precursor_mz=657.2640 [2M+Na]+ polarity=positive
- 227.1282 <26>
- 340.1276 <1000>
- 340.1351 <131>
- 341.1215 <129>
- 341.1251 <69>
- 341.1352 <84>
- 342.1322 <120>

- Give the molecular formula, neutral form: C16H19N3O4
- Interpreted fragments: 340.1276 C16H19N3NaO4+
- What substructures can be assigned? carboxylic acid, amide, methoxy, benzene ring, pyrazole
- Tentative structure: CCn1nc(C)c(C(=O)Nc2ccc(C(=O)O)c(OC)c2)c1C
- Which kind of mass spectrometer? Bruker timsTOF Pro 2
- Which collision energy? 20 eV
- Collision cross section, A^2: 258.3
